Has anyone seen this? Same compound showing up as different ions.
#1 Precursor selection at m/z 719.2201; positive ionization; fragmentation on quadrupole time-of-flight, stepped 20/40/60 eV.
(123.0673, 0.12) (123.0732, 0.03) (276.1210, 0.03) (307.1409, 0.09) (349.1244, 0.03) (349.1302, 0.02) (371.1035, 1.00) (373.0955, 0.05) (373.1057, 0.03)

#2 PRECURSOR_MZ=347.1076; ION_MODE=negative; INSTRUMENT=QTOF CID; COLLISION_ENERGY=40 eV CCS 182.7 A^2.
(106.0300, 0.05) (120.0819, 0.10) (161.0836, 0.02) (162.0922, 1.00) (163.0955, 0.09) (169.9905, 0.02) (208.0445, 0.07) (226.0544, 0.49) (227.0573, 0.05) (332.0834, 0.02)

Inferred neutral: 348.1154 from 719.2201 as [2M+Na]+; 348.1149 from 347.1076 as [M-H]-
formula: C17H20N2O4S
fragments: from the [M-H]- precursor, 226.0544 C10H12NO3S-, 208.0445 C10H10NO2S-, 162.0922 C10H12NO-, 120.0819 C8H10N-, 106.0300 C6H4NO-
smiles: COc1ccc(NS(=O)(=O)c2c(C)cc(NC(C)=O)cc2C)cc1
